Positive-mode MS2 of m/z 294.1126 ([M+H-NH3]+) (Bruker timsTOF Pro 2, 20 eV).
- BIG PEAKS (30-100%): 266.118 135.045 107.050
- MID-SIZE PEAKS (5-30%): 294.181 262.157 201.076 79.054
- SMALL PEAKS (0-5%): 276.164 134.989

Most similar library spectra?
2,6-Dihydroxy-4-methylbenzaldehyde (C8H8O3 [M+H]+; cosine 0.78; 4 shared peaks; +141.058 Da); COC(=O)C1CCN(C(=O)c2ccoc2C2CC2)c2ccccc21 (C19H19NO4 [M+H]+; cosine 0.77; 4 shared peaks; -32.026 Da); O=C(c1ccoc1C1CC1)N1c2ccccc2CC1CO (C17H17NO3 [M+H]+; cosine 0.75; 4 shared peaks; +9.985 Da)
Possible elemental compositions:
C18H18N2O3 (+0.4 ppm), C8H19FN8O2S (-5.5 ppm), C18H21ClF2 (+6.1 ppm), C16H15FN6 (-7.6 ppm), C13H24FO5P (-8.6 ppm); 41 CHNOPSFCl formulas within 10 ppm
Formula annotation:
C18H18N2O3
Note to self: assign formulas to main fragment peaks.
266.118 C17H16NO2+, 135.045 C8H7O2+, 107.050 C7H7O+, 79.054 C6H7+
Which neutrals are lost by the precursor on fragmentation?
CO (carbon monoxide) to 266.118
Which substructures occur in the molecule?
amide, benzene ring, furan
Annotated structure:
NC(=O)C1c2ccccc2CCN1C(=O)c1ccoc1C1CC1
